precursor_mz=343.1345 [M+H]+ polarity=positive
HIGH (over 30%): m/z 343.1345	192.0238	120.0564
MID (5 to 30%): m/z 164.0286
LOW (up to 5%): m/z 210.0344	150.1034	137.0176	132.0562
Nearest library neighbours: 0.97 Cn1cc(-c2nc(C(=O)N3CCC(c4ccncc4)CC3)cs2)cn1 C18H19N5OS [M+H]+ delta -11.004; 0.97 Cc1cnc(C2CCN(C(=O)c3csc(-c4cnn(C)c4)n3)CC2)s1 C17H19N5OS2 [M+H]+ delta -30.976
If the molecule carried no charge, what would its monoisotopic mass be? 342.1263
Which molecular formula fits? C16H18N6OS
Assigned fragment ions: 192.0238 C8H6N3OS+, 164.0286 C7H6N3S+, 120.0564 C6H6N3+
Translate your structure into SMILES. C1CC(c2ncc[nH]2)CCN1C(=O)c1csc(-c2cnn(C)c2)n1
Proper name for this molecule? 4-(1H-imidazol-2-yl)-1-[2-(1-methyl-1H-pyrazol-4-yl)-1,3-thiazole-4-carbonyl]piperidine
Instrument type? Bruker timsTOF Pro 2
Energy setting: stepped 20/40/60 eV
CCS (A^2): 179.4
